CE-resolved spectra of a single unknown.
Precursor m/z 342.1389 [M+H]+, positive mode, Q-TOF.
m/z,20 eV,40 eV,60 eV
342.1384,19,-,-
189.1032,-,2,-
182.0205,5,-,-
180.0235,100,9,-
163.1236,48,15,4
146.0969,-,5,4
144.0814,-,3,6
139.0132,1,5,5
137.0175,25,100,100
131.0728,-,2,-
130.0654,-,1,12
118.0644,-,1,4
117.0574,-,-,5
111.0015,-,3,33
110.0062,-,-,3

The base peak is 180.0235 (C7H6N3OS+) when the collision energy is low and 137.0175 (C6H5N2S+) when it is high.
1. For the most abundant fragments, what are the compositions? 180.0235 C7H6N3OS+, 163.1236 C10H15N2+, 137.0175 C6H5N2S+, 130.0654 C9H8N+
2. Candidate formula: C17H19N5OS
3. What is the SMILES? O=C(NCc1cn2ccsc2n1)N1CCC(c2ccncc2)CC1
